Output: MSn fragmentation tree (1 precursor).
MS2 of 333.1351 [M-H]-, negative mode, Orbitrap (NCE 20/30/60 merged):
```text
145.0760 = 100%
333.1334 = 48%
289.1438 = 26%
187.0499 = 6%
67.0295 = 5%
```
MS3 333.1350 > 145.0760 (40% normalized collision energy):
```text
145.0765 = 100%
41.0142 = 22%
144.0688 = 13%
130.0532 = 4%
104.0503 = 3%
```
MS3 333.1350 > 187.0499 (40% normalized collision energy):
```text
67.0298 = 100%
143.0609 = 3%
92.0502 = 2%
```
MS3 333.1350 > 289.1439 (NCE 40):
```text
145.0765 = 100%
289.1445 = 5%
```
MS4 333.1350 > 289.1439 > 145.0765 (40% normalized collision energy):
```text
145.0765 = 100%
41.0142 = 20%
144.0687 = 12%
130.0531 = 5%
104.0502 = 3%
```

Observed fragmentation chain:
C19H17N4O2- -(CO2)-> C18H17N4-
Question: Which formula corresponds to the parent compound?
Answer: C19H18N4O2
Question: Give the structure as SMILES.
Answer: Cc1cc(C)cc(Nc2nccc(Nc3ccc(C(=O)O)cc3)n2)c1
